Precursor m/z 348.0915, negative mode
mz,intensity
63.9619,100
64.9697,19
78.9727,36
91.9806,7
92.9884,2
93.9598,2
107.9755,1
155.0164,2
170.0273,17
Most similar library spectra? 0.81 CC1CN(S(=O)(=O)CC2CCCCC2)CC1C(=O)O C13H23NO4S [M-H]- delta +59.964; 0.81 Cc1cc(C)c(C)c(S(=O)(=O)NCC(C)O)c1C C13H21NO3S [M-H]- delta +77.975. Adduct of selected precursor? [M-H]-. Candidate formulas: C15H13F2N5O3 (+0.4 ppm), C17H19NO5S (+1.1 ppm), C18H12FN5O2 (+3.6 ppm); 43 CHNOPSFCl formulas within 5 ppm. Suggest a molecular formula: C17H19NO5S. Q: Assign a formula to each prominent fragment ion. 170.0273 C7H8NO2S-, 91.9806 CH2NO2S-, 78.9727 HNO2S-, 64.9697 HO2S-, 63.9619 O2S-. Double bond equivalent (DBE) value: 9. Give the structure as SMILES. CC(O)(CNS(=O)(=O)Cc1ccccc1)c1ccc2c(c1)OCO2. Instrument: Orbitrap ID-X. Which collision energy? NCE 60.
